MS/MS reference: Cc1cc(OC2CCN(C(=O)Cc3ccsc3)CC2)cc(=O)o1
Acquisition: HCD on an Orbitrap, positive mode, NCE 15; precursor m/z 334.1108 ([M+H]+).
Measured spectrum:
ProductMz,norm. int.
84.0805,22
127.0388,11
138.0371,9
166.0321,44
208.0791,100
334.1103,14
